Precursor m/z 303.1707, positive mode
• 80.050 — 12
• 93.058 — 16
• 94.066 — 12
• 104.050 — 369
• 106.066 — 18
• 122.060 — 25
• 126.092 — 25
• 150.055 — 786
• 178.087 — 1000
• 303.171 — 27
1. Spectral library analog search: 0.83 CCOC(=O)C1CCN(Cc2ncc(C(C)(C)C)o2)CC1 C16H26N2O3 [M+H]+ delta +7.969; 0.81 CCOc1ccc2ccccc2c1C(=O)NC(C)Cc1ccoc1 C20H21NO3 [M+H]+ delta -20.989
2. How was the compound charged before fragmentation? [M+H]+
3. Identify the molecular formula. C17H22N2O3
4. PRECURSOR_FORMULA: C17H23N2O3+
5. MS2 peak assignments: 178.087 C10H12NO2+, 150.055 C8H8NO2+, 104.050 C7H6N+
6. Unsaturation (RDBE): 8
7. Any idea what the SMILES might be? CCOC(=O)C(Cc1ccncc1)NC(=O)C1CC=CCC1
8. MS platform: Bruker timsTOF Pro 2
9. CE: stepped 20/40/60 eV
10. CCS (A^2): 178.3
